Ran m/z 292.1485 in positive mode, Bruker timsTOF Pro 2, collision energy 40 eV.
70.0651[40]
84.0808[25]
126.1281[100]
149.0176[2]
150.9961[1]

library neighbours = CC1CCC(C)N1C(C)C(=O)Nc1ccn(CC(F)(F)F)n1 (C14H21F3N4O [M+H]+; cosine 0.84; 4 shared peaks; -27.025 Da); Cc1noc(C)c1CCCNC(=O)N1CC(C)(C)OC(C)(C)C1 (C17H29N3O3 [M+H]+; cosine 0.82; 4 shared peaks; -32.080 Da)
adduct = [M+H]+
formula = C15H21N3OS
fragments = 126.1281 C8H16N+; 84.0808 C5H10N+; 70.0651 C4H8N+
smiles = CC(C)CN(CCC(=O)Nc1sccc1C#N)C1CC1
